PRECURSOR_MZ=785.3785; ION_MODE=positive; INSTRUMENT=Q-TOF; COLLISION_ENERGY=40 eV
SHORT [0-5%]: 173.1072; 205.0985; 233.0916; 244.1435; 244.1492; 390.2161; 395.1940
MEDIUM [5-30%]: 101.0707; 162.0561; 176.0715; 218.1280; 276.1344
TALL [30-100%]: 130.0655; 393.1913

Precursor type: [2M+H]+
State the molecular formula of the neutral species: C22H24N4O3
What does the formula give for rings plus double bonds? 13
Proposed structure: CCN(Cc1ccc2[nH]ccc2c1)C(=O)NC(C)c1ccc2c(c1)NC(=O)CO2
